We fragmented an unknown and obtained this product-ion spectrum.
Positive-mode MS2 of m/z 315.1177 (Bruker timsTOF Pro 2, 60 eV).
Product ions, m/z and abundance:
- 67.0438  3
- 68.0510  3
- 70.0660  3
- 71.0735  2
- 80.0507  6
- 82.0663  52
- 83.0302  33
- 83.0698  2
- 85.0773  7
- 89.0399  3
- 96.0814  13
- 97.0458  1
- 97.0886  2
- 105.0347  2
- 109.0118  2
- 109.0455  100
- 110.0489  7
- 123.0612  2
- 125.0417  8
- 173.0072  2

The [M+H]+ assignment implies a neutral mass of 315.1177 - 1.0073 = 314.1104 Da.
formula_candidates=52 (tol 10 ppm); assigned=C14H19FN2O3S; error=+1.2 ppm; rdbe=6
Top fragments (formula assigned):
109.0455 C7H6F+, loss of C7H14N2O3S; fluorobenzyl
96.0814 C6H10N+, loss of C8H10FNO3S
85.0773 C4H9N2+, loss of C10H11FO3S
82.0663 C5H8N+, loss of C9H12FNO3S
70.0660 C4H8N+, loss of C10H12FNO3S
Bond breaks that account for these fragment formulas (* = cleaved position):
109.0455 *c1c(C)cccc1F
These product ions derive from CCC1C(=O)NCCCN1S(=O)(=O)c1c(C)cccc1F, molecular formula C14H19FN2O3S.
